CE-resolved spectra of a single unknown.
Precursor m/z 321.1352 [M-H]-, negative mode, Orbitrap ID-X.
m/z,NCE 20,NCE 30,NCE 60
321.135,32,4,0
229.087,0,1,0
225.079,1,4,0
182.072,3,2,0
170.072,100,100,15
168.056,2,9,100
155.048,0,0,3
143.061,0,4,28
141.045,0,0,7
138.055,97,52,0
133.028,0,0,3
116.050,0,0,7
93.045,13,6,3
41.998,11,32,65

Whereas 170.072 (C10H8N3-) is the most intense fragment under gentle conditions, 168.056 (C10H6N3-) prevails under harsh ones.
Fragments: 170.072 C10H8N3-, 168.056 C10H6N3-, 143.061 C9H7N2-, 138.055 C7H8NO2-, 93.045 C5H5N2-, 41.998 CNO-
Formula: C18H18N4O2
Smiles: Cc1cc(C(=O)N2CCc3[nH]cnc3C2c2cccnc2)oc1C
